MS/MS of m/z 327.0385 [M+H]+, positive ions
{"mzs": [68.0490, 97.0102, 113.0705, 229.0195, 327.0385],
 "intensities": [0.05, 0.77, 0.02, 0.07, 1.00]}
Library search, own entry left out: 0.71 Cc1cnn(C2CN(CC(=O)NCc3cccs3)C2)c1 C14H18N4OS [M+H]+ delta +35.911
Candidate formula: C14H15ClN2OS2
Give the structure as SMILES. O=C(NC1CCN(Cc2ccsc2)C1)c1ccc(Cl)s1
Which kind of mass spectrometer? Orbitrap ID-X
Energy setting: 20% (normalized)
